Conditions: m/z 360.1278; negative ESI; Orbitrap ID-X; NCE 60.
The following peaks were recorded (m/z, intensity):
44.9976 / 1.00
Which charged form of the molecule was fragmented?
[M+HCOO]-
Candidate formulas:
C18H21NO2S (+0.9 ppm), C10H17N7O5 (+1.5 ppm), C9H22ClN5O5 (-4.3 ppm); 18 CHNOPSFCl formulas within 5 ppm
What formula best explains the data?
C18H21NO2S
Rings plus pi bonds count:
9
Identify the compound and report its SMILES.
Cc1cccc(CC(=O)NCC2(O)CCCc3sccc32)c1
Putative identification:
N-[(4-hydroxy-4,5,6,7-tetrahydro-1-benzothiophen-4-yl)methyl]-2-(3-methylphenyl)acetamide
